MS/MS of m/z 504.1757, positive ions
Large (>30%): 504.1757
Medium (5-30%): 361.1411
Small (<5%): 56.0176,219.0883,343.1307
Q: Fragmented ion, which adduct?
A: [M+H]+
Q: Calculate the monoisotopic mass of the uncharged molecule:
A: 503.1681
Q: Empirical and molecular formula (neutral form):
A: C26H20F3N7O
Q: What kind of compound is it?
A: Benzenoids > Benzene and substituted derivatives > Anilides
Q: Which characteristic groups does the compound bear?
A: amide; aniline nitrogen; benzene ring; pyridine; pyrazole; pyrimidine; trifluoromethyl
Q: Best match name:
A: NVP-BHG712 isomer
Q: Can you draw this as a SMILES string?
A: n1cccc(-c2nc(Nc3cc(C(=O)Nc4cccc(C(F)(F)F)c4)ccc3C)c3cn(C)nc3n2)c1
Q: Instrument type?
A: Orbitrap ID-X
Q: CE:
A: NCE 20%
